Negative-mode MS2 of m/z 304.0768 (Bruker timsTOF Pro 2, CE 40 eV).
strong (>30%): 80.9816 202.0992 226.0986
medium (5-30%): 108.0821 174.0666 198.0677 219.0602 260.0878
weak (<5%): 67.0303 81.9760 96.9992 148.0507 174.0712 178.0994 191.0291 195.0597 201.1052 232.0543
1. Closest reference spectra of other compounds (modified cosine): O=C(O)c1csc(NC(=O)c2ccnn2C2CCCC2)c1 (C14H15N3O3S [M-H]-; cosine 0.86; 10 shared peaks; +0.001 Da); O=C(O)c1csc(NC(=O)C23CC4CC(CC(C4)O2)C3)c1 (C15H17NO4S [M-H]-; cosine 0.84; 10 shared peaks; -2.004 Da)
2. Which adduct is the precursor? [M-H]-
3. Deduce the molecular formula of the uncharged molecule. C14H15N3O3S
4. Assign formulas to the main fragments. 260.0878 C13H14N3OS-; 80.9816 C4HS-; 67.0303 C3H3N2-
5. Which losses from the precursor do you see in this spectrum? CO2 (carbon dioxide) to 260.0878
6. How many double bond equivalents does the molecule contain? 9
7. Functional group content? carboxylic acid; amide; thiophene; pyrazole
8. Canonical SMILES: OC(=O)c1csc(NC(=O)c2ccnn2CC2CCC2)c1
